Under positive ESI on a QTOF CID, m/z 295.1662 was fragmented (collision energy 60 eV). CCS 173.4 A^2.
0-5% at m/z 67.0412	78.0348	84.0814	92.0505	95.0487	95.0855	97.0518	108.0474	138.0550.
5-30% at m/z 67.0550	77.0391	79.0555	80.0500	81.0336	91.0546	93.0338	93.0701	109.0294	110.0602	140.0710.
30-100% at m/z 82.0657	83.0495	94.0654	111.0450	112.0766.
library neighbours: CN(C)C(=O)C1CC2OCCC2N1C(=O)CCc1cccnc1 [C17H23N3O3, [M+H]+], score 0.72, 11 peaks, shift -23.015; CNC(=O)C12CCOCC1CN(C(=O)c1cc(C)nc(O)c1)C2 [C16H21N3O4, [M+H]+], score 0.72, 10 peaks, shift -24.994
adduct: [M+H]+
formula: C15H22N2O4
name: rac-(3aR,6aR)-5-({spiro[3.3]heptan-2-yl}carbamoyl)-hexahydro-1H-furo[3,4-c]pyrrole-3a-carboxylic acid
smiles: O=C(NC1CC2(CCC2)C1)N1CC2COCC2(C(=O)O)C1
